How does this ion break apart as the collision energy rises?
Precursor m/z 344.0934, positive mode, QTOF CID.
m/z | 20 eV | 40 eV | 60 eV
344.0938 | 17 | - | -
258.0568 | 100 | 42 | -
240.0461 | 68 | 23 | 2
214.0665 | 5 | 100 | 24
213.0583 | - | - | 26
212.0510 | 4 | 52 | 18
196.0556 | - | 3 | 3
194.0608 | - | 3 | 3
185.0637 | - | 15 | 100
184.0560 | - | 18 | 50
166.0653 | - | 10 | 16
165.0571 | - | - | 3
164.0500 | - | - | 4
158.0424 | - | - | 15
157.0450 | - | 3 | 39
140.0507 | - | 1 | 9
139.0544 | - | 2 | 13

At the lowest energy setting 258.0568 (C14H9FNO3+) is the base peak; at the highest, 185.0637 (C12H8FN+) is.
ADDUCT	[M+H]+
FORMULA	C18H14FNO5
SMILES	CC(CC(=O)O)OC(=O)c1ccc2noc(-c3ccc(F)cc3)c2c1
